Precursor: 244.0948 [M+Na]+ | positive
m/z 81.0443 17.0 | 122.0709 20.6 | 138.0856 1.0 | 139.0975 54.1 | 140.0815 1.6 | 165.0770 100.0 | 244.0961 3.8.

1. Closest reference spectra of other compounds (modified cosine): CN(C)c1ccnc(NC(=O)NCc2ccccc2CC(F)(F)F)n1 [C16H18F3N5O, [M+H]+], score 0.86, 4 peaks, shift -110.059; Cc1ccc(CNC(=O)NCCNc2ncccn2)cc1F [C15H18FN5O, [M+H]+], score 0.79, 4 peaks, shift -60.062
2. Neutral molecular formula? C12H15NO3
3. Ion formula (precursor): C12H15NNaO3+
4. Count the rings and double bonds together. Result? 6
5. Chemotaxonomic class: Benzenoids / Phenol ethers
6. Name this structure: metaxalone
7. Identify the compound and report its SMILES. Cc1cc(C)cc(OCC2CNC(=O)O2)c1
8. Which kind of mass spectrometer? Orbitrap ID-X
9. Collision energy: NCE 30%
